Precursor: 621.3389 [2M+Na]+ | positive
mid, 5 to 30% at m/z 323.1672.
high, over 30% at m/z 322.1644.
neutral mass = 299.1746
formula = C16H21N5O
fragments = 322.1644 C16H21N5NaO+
instrument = Bruker timsTOF Pro 2
collision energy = 20 eV
ccs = 240.0
